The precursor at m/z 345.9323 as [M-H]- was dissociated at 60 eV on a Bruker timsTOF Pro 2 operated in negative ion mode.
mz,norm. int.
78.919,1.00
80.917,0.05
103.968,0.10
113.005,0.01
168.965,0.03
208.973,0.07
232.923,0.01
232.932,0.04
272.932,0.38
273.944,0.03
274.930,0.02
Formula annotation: C10H10BrN3O2S2. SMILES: Cc1nnc(NS(=O)(=O)c2ccc(Br)cc2C)s1.
